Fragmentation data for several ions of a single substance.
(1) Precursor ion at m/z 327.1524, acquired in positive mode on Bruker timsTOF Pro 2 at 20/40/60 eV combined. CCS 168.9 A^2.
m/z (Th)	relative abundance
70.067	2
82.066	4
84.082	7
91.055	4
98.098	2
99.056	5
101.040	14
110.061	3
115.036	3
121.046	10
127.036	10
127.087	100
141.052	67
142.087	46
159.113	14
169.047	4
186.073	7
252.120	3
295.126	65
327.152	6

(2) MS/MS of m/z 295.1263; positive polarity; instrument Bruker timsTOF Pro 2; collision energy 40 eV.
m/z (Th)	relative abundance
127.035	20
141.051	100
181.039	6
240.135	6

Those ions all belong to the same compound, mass 326.1451 from 327.1524 as [M+H]+, 326.1452 from 295.1263 as [M+H-CH3OH]+.
formula: C16H20F2N2O3
fragments: from the [M+H-CH3OH]+ precursor, 141.051 C8H7F2+, 127.035 C7H5F2+
smiles: COC(=O)N1CCC(NC(=O)CCc2cccc(F)c2F)CC1
name: methyl 4-[3-(2,3-difluorophenyl)propanamido]piperidine-1-carboxylate
